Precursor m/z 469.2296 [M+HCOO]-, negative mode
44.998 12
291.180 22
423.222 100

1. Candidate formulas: C19H36O10 (+1.3 ppm), C19H38FN2O3PS (-2.5 ppm), C13H29F5N8O2 (-4.6 ppm); 43 CHNOPSFCl formulas within 5 ppm
2. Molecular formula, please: C19H36O10
3. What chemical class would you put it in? Fatty acyl glycosides
4. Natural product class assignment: Fatty acids / Fatty acyl glycosides / Fatty acyl glycosides of mono- and disaccharides
5. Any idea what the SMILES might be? CCCCCCCCOC1OC(COC2OCC(O)C(O)C2O)C(O)C(O)C1O
6. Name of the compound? (2R,3R,4S,5S,6R)-2-octoxy-6-[[(2S,3R,4S,5R)-3,4,5-trihydroxyoxan-2-yl]oxymethyl]oxane-3,4,5-triol
7. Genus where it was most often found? Rhodiola
8. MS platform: Orbitrap ID-X
9. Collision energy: 20% (normalized)
